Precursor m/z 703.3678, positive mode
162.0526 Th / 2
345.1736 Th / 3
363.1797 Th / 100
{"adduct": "[2M+Na]+", "neutral_mass": "340.1899", "formula": "C19H24N4O2", "fragments": "363.1797 C19H24N4NaO2+", "smiles": "Cc1cc(C)n(-c2ccccc2CNC(=O)CN2CCCCC2=O)n1", "instrument": "Bruker timsTOF Pro 2", "collision_energy": "stepped 20/40/60 eV", "ccs": "257.0"}
